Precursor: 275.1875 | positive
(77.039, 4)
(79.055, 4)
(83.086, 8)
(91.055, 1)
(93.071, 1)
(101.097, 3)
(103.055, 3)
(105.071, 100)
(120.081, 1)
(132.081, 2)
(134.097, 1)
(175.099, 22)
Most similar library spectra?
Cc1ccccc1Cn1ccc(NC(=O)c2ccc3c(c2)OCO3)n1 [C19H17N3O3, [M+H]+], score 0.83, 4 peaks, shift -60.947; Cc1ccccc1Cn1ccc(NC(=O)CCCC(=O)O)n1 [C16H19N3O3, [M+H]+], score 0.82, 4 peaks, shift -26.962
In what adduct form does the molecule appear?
[M+H]+
Elemental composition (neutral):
C15H22N4O
Are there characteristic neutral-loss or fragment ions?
77.039 = phenyl
Proposed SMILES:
Cc1ccc(Cc2nnn(CC(O)C(C)(C)C)n2)cc1
Instrument:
Bruker timsTOF Pro 2
Collision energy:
40 eV
